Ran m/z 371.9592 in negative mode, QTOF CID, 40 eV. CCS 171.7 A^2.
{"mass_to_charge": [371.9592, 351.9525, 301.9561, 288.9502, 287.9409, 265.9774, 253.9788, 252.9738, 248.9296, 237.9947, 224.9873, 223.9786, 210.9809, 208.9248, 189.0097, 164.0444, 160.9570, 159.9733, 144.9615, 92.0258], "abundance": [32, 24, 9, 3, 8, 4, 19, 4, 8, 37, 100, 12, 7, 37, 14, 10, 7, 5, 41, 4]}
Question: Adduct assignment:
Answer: [M-H]-
Question: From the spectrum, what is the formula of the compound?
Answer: C11H8Cl2F3N3O2S
Question: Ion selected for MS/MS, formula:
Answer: C11H7Cl2F3N3O2S-
Question: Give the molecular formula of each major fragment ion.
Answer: 351.9525 C11H6Cl2F2N3O2S-, 208.9248 C6H3Cl2O2S-, 144.9615 C6H3Cl2-
Question: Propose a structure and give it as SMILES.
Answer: O=S(=O)(Nc1ccn(CC(F)(F)F)n1)c1cccc(Cl)c1Cl
